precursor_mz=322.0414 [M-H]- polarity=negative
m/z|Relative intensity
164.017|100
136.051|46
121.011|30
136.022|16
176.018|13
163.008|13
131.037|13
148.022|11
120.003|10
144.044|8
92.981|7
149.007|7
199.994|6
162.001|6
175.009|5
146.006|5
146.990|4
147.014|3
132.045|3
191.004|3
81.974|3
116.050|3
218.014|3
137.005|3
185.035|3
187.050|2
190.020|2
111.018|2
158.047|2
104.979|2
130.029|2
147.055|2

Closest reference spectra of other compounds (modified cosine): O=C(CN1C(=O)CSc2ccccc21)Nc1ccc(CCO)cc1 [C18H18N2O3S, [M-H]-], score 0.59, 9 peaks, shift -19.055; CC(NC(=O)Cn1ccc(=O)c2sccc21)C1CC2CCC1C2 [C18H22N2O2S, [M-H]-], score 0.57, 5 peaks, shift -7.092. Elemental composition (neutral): C14H14ClN3O2S. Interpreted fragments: 176.018 C9H6NOS-, 164.017 C8H6NOS-, 148.022 C8H6NS-, 136.051 C6H6N3O-, 136.022 C7H6NS-, 121.011 C7H5S-, 120.003 C7H4S-, 92.981 C5HS-. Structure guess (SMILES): O=C(NCc1nc(C2CC2)no1)C1CC1c1ccc(Cl)s1. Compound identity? (1R,2R)-2-(5-chlorothiophen-2-yl)-N-[(3-cyclopropyl-1,2,4-oxadiazol-5-yl)methyl]cyclopropane-1-carboxamide. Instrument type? Bruker timsTOF Pro 2. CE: 40 eV. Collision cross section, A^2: 183.9.
